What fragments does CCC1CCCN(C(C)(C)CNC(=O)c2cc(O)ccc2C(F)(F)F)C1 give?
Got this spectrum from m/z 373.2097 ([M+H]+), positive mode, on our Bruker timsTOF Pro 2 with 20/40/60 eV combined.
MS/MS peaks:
+++ >30%: 189.0172, 373.2115, 260.0901 | ++ 5-30%: 161.0217, 114.1286, 141.0161, 169.0104 | + <5%: 113.0205
